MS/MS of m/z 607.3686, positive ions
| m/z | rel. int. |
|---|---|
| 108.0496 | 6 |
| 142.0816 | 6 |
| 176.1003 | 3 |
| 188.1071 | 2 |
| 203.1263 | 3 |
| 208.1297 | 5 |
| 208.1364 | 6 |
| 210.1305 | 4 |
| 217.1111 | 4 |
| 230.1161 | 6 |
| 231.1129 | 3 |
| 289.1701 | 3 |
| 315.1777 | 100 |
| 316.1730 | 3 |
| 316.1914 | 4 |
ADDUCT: [2M+Na]+
NEUTRAL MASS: 292.1899
FORMULA: C15H24N4O2
SMILES: CC1CC2(CCC2)CN1C(=O)CCc1nc(N(C)C)no1
NAME: 3-[3-(dimethylamino)-1,2,4-oxadiazol-5-yl]-1-{7-methyl-6-azaspiro[3.4]octan-6-yl}propan-1-one
INSTRUMENT: Bruker timsTOF Pro 2
COLLISION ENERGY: 60 eV
CCS: 244.9
